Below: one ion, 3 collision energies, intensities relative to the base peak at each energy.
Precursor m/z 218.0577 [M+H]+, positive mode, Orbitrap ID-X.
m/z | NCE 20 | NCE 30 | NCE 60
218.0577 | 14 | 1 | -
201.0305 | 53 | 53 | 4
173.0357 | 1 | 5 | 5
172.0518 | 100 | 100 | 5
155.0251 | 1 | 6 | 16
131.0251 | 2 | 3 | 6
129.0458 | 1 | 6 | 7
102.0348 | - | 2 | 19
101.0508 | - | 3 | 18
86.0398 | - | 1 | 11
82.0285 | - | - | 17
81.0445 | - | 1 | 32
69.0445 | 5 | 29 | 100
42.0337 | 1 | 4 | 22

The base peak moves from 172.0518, C6H7FN3O2+, at the lowest energy to 69.0445, C3H5N2+, at the highest.
Question: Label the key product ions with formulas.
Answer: 201.0305 C7H6FN2O4+, 172.0518 C6H7FN3O2+, 155.0251 C6H4FN2O2+, 101.0508 C4H6FN2+, 81.0445 C4H5N2+, 69.0445 C3H5N2+, 42.0337 C2H4N+
Question: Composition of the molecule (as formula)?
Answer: C7H8FN3O4
Question: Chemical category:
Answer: Amino acids, peptides, and analogues
Question: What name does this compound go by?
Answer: (S)-(-)-5-fluorowillardiine
Question: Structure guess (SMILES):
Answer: NC(Cn1cc(F)c(=O)[nH]c1=O)C(=O)O
